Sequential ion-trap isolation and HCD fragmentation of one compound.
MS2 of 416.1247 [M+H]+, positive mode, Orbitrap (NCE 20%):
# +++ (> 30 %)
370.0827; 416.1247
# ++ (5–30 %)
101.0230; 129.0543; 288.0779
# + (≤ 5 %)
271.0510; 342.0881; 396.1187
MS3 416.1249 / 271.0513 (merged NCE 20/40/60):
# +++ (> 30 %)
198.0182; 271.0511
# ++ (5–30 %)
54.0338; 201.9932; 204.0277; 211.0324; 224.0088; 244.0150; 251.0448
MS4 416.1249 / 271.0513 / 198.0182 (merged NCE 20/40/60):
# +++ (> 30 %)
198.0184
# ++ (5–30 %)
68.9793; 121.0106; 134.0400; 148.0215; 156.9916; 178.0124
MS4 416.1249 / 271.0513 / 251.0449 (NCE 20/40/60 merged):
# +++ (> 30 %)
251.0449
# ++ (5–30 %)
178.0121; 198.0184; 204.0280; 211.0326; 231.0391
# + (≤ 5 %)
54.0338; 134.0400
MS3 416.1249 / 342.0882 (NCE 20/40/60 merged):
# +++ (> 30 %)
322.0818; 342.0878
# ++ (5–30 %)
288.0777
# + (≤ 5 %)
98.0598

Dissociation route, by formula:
C18H21F3N3O3S+, minus C3H6O2 gives C15H15F3N3OS+
Question: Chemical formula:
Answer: C18H20F3N3O3S
Question: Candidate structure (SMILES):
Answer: CCOC(=O)CCC(=O)N1CCN(c2nc3c(C(F)(F)F)cccc3s2)CC1
